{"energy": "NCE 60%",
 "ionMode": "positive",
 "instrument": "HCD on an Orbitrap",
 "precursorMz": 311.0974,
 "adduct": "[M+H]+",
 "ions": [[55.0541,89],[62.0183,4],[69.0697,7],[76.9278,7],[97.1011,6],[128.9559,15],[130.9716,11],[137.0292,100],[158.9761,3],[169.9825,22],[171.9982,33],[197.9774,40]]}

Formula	C15H19ClN2OS
Smiles	Cn1c(C(=O)NC2CCCCCC2)cc2sc(Cl)cc21
